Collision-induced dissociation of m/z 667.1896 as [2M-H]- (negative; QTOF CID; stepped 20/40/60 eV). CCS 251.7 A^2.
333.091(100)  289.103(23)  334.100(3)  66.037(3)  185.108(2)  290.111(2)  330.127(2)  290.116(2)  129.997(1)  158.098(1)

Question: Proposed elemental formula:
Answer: C16H18N2O4S
Question: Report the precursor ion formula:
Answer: C32H35N4O8S2-
Question: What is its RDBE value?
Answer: 9
Question: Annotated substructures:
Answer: carboxylic acid, sulfonamide, benzene ring
Question: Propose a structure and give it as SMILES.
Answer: c1cccc2c1C(NS(=O)(=O)c1c[nH]c(C(=O)O)c1)CC2(C)C
